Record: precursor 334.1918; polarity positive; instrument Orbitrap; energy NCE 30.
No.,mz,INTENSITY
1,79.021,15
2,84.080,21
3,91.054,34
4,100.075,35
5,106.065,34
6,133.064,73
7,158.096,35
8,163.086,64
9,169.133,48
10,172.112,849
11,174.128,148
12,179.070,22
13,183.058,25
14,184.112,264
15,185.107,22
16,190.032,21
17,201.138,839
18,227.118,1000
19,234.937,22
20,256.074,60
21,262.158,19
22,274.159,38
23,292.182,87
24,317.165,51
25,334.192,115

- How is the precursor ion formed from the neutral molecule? [M+H]+
- Which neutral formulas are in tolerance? C21H23N3O (+1.2 ppm), C11H21F2N9O (+2.4 ppm), C11H24FN9S (-4.3 ppm), C20H28ClNO (-4.3 ppm); 14 CHNOPSFCl formulas within 5 ppm
- Provide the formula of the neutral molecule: C21H23N3O
- Assign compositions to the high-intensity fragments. 317.165 C21H21N2O+; 227.118 C14H15N2O+; 201.138 C13H17N2+; 184.112 C13H14N+; 174.128 C12H16N+; 172.112 C12H14N+; 163.086 C9H11N2O+; 158.096 C11H12N+
- Which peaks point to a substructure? 91.054 = benzyl/tropylium
- Rings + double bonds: 12
- Write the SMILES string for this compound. CCn1cc2c3c(cccc31)CN(C(=O)NCc1ccccc1)CC2
